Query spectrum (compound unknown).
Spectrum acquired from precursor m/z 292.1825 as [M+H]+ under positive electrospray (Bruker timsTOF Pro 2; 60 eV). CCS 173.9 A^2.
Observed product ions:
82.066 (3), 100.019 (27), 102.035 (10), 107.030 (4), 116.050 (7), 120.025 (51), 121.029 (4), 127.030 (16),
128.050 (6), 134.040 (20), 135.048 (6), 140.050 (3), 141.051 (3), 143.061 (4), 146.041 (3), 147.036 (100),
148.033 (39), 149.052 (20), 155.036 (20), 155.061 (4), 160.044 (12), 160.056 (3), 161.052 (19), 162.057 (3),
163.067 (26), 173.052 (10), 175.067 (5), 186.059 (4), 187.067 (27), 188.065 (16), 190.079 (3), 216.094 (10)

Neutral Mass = 291.1747
Precursor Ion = C16H23FN3O+
Fragments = 187.067 C11H8FN2+; 147.036 C8H4FN2+; 120.025 C7H3FN+
Formula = C16H22FN3O
Rdbe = 7
Groups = alcohol; tertiary amine; aniline nitrogen; nitrile; benzene ring; piperazine; aryl fluoride
Smiles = CC1CN(c2ccc(C#N)cc2F)CCN1CC(C)(C)O
Name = 3-fluoro-4-[4-(2-hydroxy-2-methylpropyl)-3-methylpiperazin-1-yl]benzonitrile
